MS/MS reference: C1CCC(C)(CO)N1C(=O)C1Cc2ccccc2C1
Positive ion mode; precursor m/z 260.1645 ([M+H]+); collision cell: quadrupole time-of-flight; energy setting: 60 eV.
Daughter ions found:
mz,intensity
91.0554,52
98.0975,4
115.0553,100
117.0708,63
CCS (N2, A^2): 163.3
